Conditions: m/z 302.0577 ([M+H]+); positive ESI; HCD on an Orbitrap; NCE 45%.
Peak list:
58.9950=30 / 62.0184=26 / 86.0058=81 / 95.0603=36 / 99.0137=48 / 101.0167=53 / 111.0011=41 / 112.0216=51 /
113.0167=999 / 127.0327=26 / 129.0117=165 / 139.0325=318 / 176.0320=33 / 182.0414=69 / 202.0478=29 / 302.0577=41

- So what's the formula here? C12H10F3N3OS
- Tentative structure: FC(F)(F)c1cc(OC2CN(c3nccs3)C2)ccn1
